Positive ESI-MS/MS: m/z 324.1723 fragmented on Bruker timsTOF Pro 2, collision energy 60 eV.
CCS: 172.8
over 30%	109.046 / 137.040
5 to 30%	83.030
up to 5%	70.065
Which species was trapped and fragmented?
[M+H]+
Monoisotopic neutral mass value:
323.1645
Which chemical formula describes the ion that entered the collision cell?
C16H23FN3O3+
Peak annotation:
137.040 C8H6FO+, 109.046 C7H6F+
m/z 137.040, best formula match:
C8H6FO+
Fragment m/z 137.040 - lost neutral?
C8H17N3O2
Which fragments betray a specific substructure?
109.046 = fluorobenzyl
Formula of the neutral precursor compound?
C16H22FN3O3
How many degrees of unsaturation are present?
7
Which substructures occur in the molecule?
amide, tertiary amine, benzene ring, morpholine, aryl fluoride
Proposed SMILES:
C1C(CN(C)CC(N)=O)OCCN1C(=O)c1cc(F)ccc1C
